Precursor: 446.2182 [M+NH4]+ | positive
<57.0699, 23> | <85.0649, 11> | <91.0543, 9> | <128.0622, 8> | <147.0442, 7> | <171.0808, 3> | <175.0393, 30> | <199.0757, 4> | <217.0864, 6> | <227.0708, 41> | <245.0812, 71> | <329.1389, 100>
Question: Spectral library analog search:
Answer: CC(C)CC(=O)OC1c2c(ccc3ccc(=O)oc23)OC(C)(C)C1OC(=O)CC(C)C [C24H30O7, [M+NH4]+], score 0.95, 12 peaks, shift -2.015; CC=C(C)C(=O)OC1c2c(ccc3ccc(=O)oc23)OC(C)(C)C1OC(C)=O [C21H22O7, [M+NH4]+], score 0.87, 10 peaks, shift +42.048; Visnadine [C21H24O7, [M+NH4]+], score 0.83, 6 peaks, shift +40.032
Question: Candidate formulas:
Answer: C19H31F3O5S (-0.1 ppm), C24H28O7 (+2.0 ppm), C21H33Cl2F3O (-3.9 ppm); 74 CHNOPSFCl formulas within 5 ppm
Question: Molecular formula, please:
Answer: C24H28O7
Question: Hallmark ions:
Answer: 91.0543 = benzyl/tropylium, 57.0699 = butyl cation
Question: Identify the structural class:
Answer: Phenylpropanoids and polyketides > Coumarins and derivatives > Pyranocoumarins
Question: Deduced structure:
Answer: CC(C)=CC(=O)OC1c2c(ccc3ccc(=O)oc23)OC(C)(C)C1OC(=O)CC(C)C
Question: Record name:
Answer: [8,8-dimethyl-10-(3-methylbut-2-enoyloxy)-2-oxo-9,10-dihydropyrano[2,3-f]chromen-9-yl] 3-methylbutanoate
Question: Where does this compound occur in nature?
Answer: Glehnia littoralis
Question: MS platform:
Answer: Orbitrap ID-X, MSn scans merged into one pseudo-MS2
Question: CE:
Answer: merged NCE 15/20/30/40/60
